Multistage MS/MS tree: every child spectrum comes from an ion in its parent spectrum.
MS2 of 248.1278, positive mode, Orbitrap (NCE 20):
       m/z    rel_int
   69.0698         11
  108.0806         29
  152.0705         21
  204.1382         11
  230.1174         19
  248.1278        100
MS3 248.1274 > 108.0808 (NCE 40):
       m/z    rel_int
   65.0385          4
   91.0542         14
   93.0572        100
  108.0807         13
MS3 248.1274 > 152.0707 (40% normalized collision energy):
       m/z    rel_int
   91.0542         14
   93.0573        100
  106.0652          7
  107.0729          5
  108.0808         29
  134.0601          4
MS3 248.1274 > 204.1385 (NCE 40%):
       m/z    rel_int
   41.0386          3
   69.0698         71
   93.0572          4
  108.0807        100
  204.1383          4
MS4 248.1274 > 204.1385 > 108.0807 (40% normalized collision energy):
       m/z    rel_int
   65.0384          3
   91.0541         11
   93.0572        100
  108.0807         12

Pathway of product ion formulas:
C14H18NO3+ -(C7H8O3)-> C7H10N+
C14H18NO3+ -(C6H8O)-> C8H10NO2+
C14H18NO3+ -(CO2)-> C13H18NO+ -(C6H8O)-> C7H10N+
adduct: [M+H]+
formula: C14H17NO3
smiles: Cc1cc(NC(=O)C2CCCC2)ccc1C(=O)O
